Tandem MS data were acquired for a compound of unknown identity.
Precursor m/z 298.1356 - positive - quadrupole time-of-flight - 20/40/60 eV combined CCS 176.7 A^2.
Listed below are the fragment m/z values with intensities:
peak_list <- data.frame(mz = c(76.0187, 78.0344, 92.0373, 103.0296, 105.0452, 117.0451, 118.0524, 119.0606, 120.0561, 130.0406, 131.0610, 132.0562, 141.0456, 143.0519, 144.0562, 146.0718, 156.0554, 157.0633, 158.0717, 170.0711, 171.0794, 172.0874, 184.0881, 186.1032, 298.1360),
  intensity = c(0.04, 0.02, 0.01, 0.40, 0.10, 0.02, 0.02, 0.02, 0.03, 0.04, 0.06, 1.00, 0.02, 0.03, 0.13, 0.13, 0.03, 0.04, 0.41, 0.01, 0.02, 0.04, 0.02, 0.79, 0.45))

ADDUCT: [M+H]+
FORMULA: C17H16FN3O
SMILES: N#Cc1ccc(N2CCC(Oc3ccc(F)cc3)CC2)nc1
